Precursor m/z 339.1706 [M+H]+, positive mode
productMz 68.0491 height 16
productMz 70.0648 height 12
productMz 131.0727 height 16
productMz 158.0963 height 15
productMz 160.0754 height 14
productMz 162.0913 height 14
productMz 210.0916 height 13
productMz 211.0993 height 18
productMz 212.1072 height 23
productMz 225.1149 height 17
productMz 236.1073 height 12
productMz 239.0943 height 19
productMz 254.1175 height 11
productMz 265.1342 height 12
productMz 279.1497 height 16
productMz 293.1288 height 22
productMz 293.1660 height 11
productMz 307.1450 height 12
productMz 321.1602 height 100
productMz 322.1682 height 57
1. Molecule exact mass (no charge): 338.1630
2. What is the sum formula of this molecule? C20H22N2O3
3. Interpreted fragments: 322.1682 C20H22N2O2+, 321.1602 C20H21N2O2+, 212.1072 C14H14NO+
4. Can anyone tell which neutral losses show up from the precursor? H2O (water) to 321.1602
5. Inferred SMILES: COc1ccc2c(c1)N1C(=O)CC34C=CC[N+]5([O-])CCC2C(CC3)C145
6. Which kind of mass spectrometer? Orbitrap ID-X
7. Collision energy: NCE 60%
